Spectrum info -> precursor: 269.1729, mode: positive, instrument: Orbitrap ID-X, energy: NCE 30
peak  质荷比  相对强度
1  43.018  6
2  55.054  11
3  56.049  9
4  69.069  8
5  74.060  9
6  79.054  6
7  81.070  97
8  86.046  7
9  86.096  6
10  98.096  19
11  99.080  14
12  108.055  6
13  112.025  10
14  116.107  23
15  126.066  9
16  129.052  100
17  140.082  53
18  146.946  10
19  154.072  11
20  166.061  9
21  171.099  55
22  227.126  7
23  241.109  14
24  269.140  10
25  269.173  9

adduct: [M+H]+
neutral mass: 268.1648
precursor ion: C11H21N6O2+
fragments: 171.099 C5H11N6O+, 129.052 C2H5N6O+, 81.070 C6H9+
formula: C11H20N6O2
rdbe: 5
groups: urea
smiles: CCC1OCCC1NC(=O)Nc1nnn(C(C)C)n1
